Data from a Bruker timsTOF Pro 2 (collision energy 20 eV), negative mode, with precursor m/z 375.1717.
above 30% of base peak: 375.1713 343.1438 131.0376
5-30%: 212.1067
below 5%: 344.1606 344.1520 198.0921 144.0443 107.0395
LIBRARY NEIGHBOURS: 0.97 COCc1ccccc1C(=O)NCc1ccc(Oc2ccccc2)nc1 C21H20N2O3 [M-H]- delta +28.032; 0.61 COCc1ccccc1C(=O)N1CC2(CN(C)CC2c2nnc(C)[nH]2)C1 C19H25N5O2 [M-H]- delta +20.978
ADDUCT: [M-H]-
FORMULA: C23H24N2O3
PRECURSOR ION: C23H23N2O3-
FRAGMENTS: 344.1520 C22H20N2O2-, 343.1438 C22H19N2O2-, 212.1067 C14H14NO-, 144.0443 C9H6NO-, 131.0376 C8H5NO-
RDBE: 13
SMILES: COCc1ccccc1C(=O)NCc1ccc(Oc2cc(C)ccc2C)nc1
